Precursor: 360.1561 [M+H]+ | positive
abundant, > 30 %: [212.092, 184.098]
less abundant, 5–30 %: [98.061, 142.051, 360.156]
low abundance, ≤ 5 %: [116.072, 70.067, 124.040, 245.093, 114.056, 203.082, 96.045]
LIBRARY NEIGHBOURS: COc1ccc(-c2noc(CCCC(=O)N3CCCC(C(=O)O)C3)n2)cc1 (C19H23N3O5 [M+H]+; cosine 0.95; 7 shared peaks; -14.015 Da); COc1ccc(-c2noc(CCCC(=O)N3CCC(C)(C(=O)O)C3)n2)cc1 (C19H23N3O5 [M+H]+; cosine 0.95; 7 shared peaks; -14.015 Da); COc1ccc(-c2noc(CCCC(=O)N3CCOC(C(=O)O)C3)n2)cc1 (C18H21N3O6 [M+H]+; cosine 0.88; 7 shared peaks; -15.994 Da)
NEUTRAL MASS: 359.1481
FORMULA: C18H21N3O5
FRAGMENTS: 184.098 C9H14NO3+, 142.051 C6H8NO3+, 116.072 C5H10NO2+, 98.061 C5H8NO+, 70.067 C4H8N+
DIAGNOSTIC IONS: 70.067 = pyrrolinium (proline/pyrrolidine immonium)
SMILES: COc1ccc(-c2noc(CCCC(=O)N3CCC(C(=O)O)C3)n2)cc1
INSTRUMENT: Bruker timsTOF Pro 2
COLLISION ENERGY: 20/40/60 eV combined
CCS: 187.9
